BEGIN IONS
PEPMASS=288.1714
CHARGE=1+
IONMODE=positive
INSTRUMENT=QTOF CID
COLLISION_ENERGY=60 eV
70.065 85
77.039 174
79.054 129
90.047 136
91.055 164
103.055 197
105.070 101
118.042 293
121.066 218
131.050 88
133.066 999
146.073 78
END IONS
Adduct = [M+H]+
Formula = C16H21N3O2
Smiles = COc1ccc(C2CCN(Cc3noc(C)n3)CC2)cc1
